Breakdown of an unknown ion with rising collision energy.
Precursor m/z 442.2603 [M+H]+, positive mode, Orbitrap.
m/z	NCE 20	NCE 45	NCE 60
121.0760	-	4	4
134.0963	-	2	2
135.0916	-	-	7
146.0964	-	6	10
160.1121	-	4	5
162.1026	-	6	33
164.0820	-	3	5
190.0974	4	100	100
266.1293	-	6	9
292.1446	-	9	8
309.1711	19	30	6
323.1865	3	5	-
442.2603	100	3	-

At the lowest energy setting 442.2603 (C27H32N5O+) is the base peak; at the highest, 190.0974 (C10H12N3O+) is.
Fragments	309.1711 C18H21N4O+, 190.0974 C10H12N3O+, 162.1026 C9H12N3+
Formula	C27H31N5O
Smiles	C(=O)(NCCN1CCc2ccccc2C1)c1ccnc(N2CCNC(c3ccccc3)C2)c1
Name	2-(3-PHENYLPIPERAZIN-1-YL)-N-[2-(1,2,3,4-TETRAHYDROISOQUINOLIN-2-YL)ETHYL]PYRIDINE-4-CARBOXAMIDE
